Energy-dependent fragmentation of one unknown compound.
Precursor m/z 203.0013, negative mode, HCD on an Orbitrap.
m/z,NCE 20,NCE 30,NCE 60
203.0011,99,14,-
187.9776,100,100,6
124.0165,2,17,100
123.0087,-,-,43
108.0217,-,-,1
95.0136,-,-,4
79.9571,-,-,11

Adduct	[M-H]-
Fragments	187.9776 C6H4O5S-, 79.9571 O3S-
Formula	C7H8O5S
Class	Methoxyphenols
Name	4-hydroxy-3-methoxybenzenesulfonic acid
Smiles	COc1cc(S(=O)(=O)O)ccc1O
